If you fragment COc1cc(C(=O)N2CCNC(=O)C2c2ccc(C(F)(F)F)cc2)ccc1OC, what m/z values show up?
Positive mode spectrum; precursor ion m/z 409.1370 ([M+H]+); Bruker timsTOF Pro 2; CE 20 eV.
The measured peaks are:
165.0554	66
208.0977	26
271.0695	7
366.0952	2
381.1431	47
409.1374	100
